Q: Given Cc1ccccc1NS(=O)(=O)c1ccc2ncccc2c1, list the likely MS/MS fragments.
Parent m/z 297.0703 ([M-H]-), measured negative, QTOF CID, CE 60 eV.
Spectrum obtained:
dominant [over 30%] at m/z 128.050, 144.045, 106.066.
intermediate [5 to 30%] at m/z 116.050.
minor [up to 5%] at m/z 231.095.
CCS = 167.9
